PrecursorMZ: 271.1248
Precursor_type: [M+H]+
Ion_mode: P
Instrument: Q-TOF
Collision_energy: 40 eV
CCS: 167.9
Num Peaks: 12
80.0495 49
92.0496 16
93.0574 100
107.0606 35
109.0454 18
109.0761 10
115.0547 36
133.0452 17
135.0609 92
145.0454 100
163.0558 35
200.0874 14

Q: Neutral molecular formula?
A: C16H15FN2O
Q: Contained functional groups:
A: amide, benzene ring, pyridine, aryl fluoride
Q: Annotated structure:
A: O=C(NCc1ccncc1)C1CC1c1ccccc1F
